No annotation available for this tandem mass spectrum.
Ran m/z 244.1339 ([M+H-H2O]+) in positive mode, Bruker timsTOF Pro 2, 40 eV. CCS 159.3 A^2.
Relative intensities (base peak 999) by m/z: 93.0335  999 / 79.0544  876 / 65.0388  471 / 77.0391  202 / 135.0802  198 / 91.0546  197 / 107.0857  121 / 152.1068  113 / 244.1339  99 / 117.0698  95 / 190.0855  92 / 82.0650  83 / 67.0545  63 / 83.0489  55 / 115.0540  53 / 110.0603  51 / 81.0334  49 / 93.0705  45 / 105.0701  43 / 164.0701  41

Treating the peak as [M+H-H2O]+ leaves a neutral of 244.1339 + 17.0033 = 261.1372 Da.
Entry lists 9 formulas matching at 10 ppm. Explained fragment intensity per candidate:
C15H19NO3 +2.7 ppm, 100%
C9H20N5O2P +6.6 ppm, 99%
C8H16FN7O2 +8.6 ppm, 100%
Candidate C15H19NO3 preferred (+2.7 ppm, RDBE 7); candidates such as C8H16FN7O2 achieve the same coverage only with more heteroatom kinds.
With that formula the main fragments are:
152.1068 C9H14NO+, loss of C6H4O
135.0802 C9H11O+, loss of C6H7NO
117.0698 C9H9+, loss of C6H9NO2
107.0857 C8H11+, loss of C7H7NO2
93.0335 C6H5O+, loss of C9H13NO
91.0546 C7H7+, loss of C8H11NO2
79.0544 C6H7+, loss of C9H11NO2
77.0391 C6H5+, loss of C9H13NO2
65.0388 C5H5+, loss of C10H13NO2
Rough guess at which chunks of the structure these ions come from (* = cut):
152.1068 *NC(=O)C1C2C3CCC(C3)C12
135.0802 *C(=O)C1C2C3CCC(C3)C12
107.0857 *C1C2C3CCC(C3)C12
93.0335 *C(=O)C12CC(*)C1C2
Taken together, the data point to (1RS,3SR,4SR)-3-[(1R,2S,3R,4R,5S)-tricyclo[3.2.1.0,2,4]octane-3-amido]bicyclo[2.1.0]pentane-1-carboxylic acid (C15H19NO3; O=C(NC1CC2(C(=O)O)CC12)C1C2C3CCC(C3)C12).
